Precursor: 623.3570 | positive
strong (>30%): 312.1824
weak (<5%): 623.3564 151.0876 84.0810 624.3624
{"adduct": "[2M+H]+", "formula": "C17H21N5O", "smiles": "CC1Cc2ccccc2N1C(=O)c1cn(CC2CCCN2)nn1", "instrument": "Bruker timsTOF Pro 2", "collision_energy": "20 eV", "ccs": "242.8"}
